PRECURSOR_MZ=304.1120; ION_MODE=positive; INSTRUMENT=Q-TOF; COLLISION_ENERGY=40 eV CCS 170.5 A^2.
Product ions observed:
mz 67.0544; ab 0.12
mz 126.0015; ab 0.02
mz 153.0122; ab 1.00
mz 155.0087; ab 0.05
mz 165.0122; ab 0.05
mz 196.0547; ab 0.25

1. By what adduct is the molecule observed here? [M+H]+
2. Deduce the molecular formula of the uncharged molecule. C15H17N3O2S
3. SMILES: CN(Cc1nc2ccsc2c(=O)[nH]1)C(=O)CC1C=CCC1
